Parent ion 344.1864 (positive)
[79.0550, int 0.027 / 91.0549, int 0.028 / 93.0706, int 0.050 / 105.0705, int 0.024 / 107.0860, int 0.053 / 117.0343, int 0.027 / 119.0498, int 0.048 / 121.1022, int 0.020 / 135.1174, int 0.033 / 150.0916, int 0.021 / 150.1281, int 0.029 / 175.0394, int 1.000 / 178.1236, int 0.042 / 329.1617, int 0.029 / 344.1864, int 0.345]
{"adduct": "[M+H]+", "neutral_mass": "343.1784", "formula": "C20H25NO4", "precursor_ion": "C20H26NO4+", "fragments": "178.1236 C11H16NO+, 175.0394 C10H7O3+, 119.0498 C8H7O+, 107.0860 C8H11+, 93.0706 C7H9+", "smiles": "c1c(C(=O)N2CCC3(CCC(O)CC3)CC2)oc2c(OC)cccc12", "name": "3-(7-methoxy-1-benzofuran-2-carbonyl)-3-azaspiro[5.5]undecan-9-ol", "instrument": "Bruker timsTOF Pro 2", "collision_energy": "40 eV", "ccs": "188.3"}
